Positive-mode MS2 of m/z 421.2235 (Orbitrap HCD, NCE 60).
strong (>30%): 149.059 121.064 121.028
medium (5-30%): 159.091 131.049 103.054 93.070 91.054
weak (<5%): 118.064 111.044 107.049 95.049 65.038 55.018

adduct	[M+H]+
formula	C24H28N4O3
smiles	CCOc1ccccc1C(=O)N1CCCC1C(=O)NCc1nc2ccccc2n1CC
